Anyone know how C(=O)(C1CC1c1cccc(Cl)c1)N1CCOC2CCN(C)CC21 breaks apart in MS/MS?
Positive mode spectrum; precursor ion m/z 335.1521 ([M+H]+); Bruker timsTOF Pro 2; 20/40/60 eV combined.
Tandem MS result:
+ (below 5%): 114.0925 / 151.0320 / 161.0163 / 222.0692
++ (5-30%): 96.0819 / 115.0553 / 116.0628 / 157.1345 / 179.0269
+++ (above 30% of base peak): 144.0580 / 335.1539
